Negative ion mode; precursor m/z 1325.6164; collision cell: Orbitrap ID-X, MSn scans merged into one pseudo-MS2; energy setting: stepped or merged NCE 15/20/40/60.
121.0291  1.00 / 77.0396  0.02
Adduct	[M+HCOO]-
Formula	C64H96O26
Fragments	121.0291 C7H5O2-
Rdbe	17
Class	Steroids and steroid derivatives / Steroidal glycosides
Smiles	COC1CC(OC2CCC3(C)C(=CCC4(O)C3C(OC(C)=O)C(OC(=O)c3ccccc3)C3(C)C(C(C)=O)CCC43O)C2)OC(C)C1OC1CC(OC)C(OC2CC(OC)C(OC3OC(C)C(OC4OC(CO)C(O)C(O)C4O)C(OC)C3O)C(C)O2)C(C)O1
Reported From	Hoya carnosa
